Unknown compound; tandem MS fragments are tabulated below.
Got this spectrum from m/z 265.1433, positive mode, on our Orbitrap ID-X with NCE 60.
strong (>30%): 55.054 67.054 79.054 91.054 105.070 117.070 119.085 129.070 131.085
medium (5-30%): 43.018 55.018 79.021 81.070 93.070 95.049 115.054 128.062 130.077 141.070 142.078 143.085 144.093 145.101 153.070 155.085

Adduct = [M+H-H2O]+
Neutral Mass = 282.1467
Precursor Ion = C15H21O4+
Formula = C15H22O5
Groups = carboxylic acid; lactone; alcohol
Smiles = C=C1C(=O)OC2C1CCC(C)C(CCC(=O)O)C2(C)O
